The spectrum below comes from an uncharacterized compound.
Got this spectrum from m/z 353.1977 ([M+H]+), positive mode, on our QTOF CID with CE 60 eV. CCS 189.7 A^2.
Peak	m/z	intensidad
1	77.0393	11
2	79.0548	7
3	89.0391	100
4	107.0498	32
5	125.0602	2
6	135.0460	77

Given [M+H]+, one obtains M = 353.1977 - 1.0073 = 352.1904 Da.
Mass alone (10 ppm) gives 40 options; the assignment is C20H24N4O2, error +1.4 ppm, RDBE 11.
Main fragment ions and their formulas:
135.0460 C8H7O2+, loss of C12H18N4
107.0498 C7H7O+, loss of C13H18N4O
89.0391 C7H5+, loss of C13H20N4O2
79.0548 C6H7+, loss of C14H18N4O2
77.0393 C6H5+, loss of C14H20N4O2; phenyl
Candidate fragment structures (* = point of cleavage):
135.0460 *C(=O)c1ccc(CO)cc1
107.0498 *c1ccc(CO)cc1
89.0391 *Cc1ccc(*)cc1
79.0548 *c1ccc(*)cc1
The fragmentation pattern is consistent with O=C(c1ccc(CO)cc1)N1CC(c2nc(C3CC3)n[nH]2)C(C2CC2)C1, formula C20H24N4O2.
